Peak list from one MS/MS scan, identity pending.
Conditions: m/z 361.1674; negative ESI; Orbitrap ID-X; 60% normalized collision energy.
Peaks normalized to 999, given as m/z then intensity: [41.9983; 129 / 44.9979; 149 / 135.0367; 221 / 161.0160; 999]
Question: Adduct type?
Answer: [M+HCOO]-
Question: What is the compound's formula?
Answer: C17H21FN4O
Question: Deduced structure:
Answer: N#Cc1cc(NC(=O)N2CCC(CN3CCCC3)C2)ccc1F
